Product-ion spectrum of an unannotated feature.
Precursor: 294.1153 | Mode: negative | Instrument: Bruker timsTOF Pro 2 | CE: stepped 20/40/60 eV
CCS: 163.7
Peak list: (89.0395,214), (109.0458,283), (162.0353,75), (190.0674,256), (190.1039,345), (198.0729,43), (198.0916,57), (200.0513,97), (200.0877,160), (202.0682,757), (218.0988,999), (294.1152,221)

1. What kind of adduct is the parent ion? [M-H]-
2. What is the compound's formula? C15H18FNO4
3. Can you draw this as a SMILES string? COCC1(C(=O)O)CCCN1C(=O)c1cccc(F)c1C
